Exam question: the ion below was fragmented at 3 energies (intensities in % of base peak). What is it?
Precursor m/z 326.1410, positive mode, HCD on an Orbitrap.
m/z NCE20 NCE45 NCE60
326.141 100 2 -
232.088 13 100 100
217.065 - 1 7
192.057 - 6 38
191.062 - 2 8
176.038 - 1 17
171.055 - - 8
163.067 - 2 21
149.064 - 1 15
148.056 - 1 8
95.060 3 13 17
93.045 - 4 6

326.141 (C17H17FN5O+) rules the low-energy spectrum, and 232.088 (C12H11FN3O+) rules the high-energy one.
- Fragmented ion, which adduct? [M+H]+
- Give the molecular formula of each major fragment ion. 232.088 C12H11FN3O+, 95.060 C5H7N2+
- Provide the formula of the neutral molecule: C17H16FN5O
- Please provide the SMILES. Cc1cc(C)n(-c2ccc(NC(=O)c3cc(C)ncn3)cc2F)n1
